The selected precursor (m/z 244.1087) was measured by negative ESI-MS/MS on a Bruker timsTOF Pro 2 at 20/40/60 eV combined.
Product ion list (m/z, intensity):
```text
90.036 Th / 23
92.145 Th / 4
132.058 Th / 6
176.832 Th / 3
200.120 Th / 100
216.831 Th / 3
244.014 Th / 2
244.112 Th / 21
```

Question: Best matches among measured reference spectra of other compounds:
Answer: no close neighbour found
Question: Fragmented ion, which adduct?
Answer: [M-H]-
Question: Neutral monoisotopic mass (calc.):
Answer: 245.1164
Question: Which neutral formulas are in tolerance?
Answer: C10H19ClF3N (+0.7 ppm), C13H15N3O2 (-1.8 ppm), C11H14F3N3 (+8.1 ppm), C9H11N9 (+9.1 ppm); 11 CHNOPSFCl formulas within 10 ppm
Question: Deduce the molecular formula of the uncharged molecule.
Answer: C13H15N3O2
Question: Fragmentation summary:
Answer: 200.120 C12H14N3-, 132.058 C7H6N3-, 90.036 C6H4N-
Question: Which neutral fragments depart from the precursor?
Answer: CO2 (carbon dioxide) to 200.120
Question: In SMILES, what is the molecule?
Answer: N1(c2nc(C)ccc2C#N)CCCC(C(=O)O)C1
